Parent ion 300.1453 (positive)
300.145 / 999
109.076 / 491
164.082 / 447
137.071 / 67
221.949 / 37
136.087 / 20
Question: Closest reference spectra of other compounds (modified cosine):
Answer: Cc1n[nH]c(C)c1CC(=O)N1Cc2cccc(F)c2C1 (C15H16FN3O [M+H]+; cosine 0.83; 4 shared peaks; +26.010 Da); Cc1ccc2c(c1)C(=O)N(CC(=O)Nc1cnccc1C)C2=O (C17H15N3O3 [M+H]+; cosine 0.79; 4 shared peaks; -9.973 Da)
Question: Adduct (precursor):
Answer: [M+H]+
Question: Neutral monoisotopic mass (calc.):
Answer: 299.1382
Question: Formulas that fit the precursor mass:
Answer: C15H17N5O2 (-0.7 ppm), C15H25NOS2 (+0.9 ppm), C12H26FNO2S2 (-2.9 ppm), C14H21NO6 (+3.8 ppm), C12H23F2NO3S (+4.5 ppm); 13 CHNOPSFCl formulas within 5 ppm
Question: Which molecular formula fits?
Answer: C15H17N5O2
Question: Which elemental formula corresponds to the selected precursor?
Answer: C15H18N5O2+
Question: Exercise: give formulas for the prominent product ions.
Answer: 164.082 C8H10N3O+; 137.071 C7H9N2O+; 109.076 C6H9N2+
Question: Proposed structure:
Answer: Cc1nn(C)cc1CC(=O)Nc1cn(C)nc1-c1ccco1
Question: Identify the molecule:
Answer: 2-(1,3-dimethyl-1H-pyrazol-4-yl)-N-[3-(furan-2-yl)-1-methyl-1H-pyrazol-4-yl]acetamide
Question: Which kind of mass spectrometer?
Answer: Orbitrap ID-X
Question: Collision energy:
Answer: 20% (normalized)
